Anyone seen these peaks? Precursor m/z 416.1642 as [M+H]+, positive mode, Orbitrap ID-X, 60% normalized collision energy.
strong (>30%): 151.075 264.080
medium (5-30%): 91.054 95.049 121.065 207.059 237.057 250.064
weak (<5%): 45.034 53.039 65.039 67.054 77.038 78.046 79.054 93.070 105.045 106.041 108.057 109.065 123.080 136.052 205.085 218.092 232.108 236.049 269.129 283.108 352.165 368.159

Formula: C21H25N3O4S
Smiles: CCCc1cnc2c(c1SCc1cc(OC)cc(OC)c1)c(=O)n(C)c(=O)n2C
